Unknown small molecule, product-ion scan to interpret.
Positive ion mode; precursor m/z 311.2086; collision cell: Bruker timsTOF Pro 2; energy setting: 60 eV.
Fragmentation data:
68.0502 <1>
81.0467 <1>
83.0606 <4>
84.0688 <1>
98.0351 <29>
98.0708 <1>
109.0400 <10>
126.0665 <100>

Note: [M+H]+ assumed; M = 311.2086 - 1.0073 = 310.2013 Da.
Exam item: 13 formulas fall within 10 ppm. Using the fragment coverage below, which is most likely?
C13H31N2O4P -2.6 ppm, 90%
C15H26N4O3 +2.7 ppm, 99%
C13H23FN8 -5.3 ppm, 99%
C15H26F4N2 -6.1 ppm, 92%
Explained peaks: C15H26N4O3 ties C13H23FN8. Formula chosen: C15H26N4O3 (+2.7 ppm, RDBE 5).
Top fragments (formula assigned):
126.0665 C5H8N3O+, loss of C10H19NO2
109.0400 C5H5N2O+, loss of C10H22N2O2
98.0351 C3H4N3O+, loss of C12H23NO2
Fragment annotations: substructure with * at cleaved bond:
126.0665 *CCCc1nc(=O)[nH][nH]1
98.0351 *Cc1nc(=O)[nH][nH]1
The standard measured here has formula C15H26N4O3 and structure CC(OC1CCCCCC1)C(=O)NCCCc1nc(=O)[nH][nH]1.
